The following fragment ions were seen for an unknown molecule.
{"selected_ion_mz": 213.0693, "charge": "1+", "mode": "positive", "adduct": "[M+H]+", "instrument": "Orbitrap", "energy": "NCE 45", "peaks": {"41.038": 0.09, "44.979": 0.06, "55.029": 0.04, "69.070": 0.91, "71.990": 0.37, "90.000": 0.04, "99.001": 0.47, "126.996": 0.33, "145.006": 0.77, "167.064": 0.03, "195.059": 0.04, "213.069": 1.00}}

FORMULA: C9H12N2O2S
SMILES: O=C(O)c1csc(NC2CCCC2)n1
NAME: 2-(cyclopentylamino)-1,3-thiazole-4-carboxylic acid
